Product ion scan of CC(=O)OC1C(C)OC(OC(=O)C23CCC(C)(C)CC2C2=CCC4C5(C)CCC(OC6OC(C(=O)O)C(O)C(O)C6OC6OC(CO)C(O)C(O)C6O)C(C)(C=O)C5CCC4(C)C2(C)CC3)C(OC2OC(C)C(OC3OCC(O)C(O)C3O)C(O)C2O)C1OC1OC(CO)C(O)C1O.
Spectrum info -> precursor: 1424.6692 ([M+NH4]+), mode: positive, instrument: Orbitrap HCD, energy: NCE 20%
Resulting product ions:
83.0489 121 C5H7O+
111.0438 622
129.0546 150 C6H9O3+
171.0652 272 C8H11O4+
189.0758 999 C8H13O5+
317.1234 298
321.1174 165
335.1339 435
453.3362 199
